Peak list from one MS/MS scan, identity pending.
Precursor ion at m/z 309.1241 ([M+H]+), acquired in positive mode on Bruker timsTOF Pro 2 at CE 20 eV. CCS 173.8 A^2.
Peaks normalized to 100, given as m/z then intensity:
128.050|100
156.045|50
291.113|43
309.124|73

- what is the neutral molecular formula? C18H16N2O3
- Any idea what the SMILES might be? COc1cc(NC(=O)c2nccc3ccccc23)cc(OC)c1
